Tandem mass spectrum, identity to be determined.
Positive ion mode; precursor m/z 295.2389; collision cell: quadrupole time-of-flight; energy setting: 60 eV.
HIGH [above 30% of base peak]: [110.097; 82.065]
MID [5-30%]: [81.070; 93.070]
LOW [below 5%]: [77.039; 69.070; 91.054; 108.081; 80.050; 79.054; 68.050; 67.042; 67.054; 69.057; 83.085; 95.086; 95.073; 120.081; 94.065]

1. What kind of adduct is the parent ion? [M+H]+
2. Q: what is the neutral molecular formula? C17H30N2O2
3. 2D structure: CC(C)(CNC(=O)C12CCCC1NCC2)C1CCOCC1
